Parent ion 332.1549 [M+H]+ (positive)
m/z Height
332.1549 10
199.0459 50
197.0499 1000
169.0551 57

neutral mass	331.1467
formula	C16H21N5OS
precursor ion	C16H22N5OS+
smiles	CC(Sc1nc(N)cc(N)n1)C(=O)NCC(C)c1ccccc1
instrument	Bruker timsTOF Pro 2
collision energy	20 eV
ccs	180.0
